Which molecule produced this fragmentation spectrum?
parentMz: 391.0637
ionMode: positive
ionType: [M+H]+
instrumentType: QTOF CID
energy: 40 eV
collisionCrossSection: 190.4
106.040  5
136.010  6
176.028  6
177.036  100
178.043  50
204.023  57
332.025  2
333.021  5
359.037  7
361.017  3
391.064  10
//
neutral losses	CH4O (methanol) to 359.037
formula	C17H15ClN4O3S
smiles	COc1cc(OC)c(NC(=O)c2sc(-c3ncccn3)nc2C)cc1Cl
